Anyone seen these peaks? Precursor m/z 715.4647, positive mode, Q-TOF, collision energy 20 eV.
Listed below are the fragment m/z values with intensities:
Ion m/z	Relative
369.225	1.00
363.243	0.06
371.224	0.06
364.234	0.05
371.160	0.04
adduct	[2M+Na]+
formula	C19H30N4O2
